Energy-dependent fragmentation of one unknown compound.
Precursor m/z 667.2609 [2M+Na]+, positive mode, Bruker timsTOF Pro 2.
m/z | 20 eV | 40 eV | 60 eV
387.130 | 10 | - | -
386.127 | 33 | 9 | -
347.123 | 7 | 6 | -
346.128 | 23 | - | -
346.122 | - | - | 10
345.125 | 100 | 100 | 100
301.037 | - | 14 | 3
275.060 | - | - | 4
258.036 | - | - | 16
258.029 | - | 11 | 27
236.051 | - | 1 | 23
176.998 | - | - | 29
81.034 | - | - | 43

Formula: C16H22N2O3S
Smiles: CCN1CCN(C(=O)CC2CCS(=O)(=O)C2)c2ccccc21
